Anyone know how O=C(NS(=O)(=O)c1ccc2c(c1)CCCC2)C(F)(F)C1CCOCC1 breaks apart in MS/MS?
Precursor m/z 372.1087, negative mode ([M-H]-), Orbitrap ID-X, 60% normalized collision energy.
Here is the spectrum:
<peaks>
210.0591 , 100 "C10H12NO2S-"
195.0481 , 38 "C10H11O2S-"
41.9981 , 28 "CNO-"
147.0812 , 24
63.9620 , 24 "O2S-"
372.1092 , 17 "C17H20F2NO4S-"
146.0972 , 13
193.0324 , 5 "C10H9O2S-"
211.0431 , 5
</peaks>
